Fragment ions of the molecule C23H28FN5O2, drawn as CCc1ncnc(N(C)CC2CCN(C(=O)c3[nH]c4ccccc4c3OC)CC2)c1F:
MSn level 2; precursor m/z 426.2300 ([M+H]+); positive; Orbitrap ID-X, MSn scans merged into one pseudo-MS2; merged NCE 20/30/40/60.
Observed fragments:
174.0550	100
156.0931	32
146.0599	30
118.0650	58
117.0573	27
98.0964	30
91.0542	74
65.0385	31
